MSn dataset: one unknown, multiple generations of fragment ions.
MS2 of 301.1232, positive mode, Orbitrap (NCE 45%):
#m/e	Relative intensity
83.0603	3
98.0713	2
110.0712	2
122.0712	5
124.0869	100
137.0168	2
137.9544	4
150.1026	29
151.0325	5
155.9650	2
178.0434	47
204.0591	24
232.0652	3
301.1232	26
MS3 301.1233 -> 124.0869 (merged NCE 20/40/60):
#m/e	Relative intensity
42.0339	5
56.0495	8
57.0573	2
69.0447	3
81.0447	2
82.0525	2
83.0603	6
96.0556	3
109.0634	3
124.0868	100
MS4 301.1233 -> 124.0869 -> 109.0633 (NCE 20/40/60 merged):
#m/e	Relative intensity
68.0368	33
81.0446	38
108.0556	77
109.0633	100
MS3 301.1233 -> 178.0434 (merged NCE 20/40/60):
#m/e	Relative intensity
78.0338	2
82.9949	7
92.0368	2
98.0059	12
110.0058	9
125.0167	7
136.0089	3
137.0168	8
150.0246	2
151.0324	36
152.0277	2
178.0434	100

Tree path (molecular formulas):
C14H17N6S+ -(C8H7N3S)-> C6H10N3+ -(CH3)-> C5H7N3+
C14H17N6S+ -(C6H9N3)-> C8H8N3S+
1. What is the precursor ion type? [M+H]+
2. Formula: C14H16N6S
3. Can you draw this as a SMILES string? C1CN(c2nccn2C)CCN1c1nc2cnccc2s1
